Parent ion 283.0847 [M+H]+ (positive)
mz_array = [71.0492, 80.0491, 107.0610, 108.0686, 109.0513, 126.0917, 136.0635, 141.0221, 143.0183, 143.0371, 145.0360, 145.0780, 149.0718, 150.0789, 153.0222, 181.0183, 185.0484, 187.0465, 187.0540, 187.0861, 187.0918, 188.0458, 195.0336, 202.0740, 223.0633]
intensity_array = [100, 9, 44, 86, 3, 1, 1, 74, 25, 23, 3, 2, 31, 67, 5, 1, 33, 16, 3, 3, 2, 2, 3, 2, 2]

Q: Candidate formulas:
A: C13H15ClN2O3 (+1.1 ppm), C12H7FN8 (-1.2 ppm), C9H13F3N4OS (+4.3 ppm), C11H14ClF3N2O (+9.7 ppm); 33 CHNOPSFCl formulas within 10 ppm
Q: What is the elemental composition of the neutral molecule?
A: C13H15ClN2O3
Q: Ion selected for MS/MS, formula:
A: C13H16ClN2O3+
Q: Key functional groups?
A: amide; benzene ring; aryl chloride
Q: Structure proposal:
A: CC(=O)Nc1ccc(NC(=O)C2CCCO2)cc1Cl
Q: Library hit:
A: N-(3-chloro-4-acetamidophenyl)oxolane-2-carboxamide
Q: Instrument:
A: Bruker timsTOF Pro 2
Q: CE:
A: 40 eV
Q: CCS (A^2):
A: 168.0
